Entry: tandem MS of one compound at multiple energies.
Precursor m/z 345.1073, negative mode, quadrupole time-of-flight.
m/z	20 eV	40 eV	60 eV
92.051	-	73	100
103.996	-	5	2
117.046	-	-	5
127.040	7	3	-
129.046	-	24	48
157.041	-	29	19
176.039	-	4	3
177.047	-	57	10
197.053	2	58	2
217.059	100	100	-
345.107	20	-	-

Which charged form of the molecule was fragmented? [M-H]-
Determine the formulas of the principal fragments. 217.059 C9H8F3N2O-, 197.053 C9H7F2N2O-, 177.047 C9H6FN2O-, 157.041 C9H5N2O-, 129.046 C8H5N2-
Which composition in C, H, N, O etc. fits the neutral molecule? C15H17F3N2O4
Structure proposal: CC(C)(CC(=O)Nc1ccc(C(=O)NCC(F)(F)F)cc1)C(=O)O
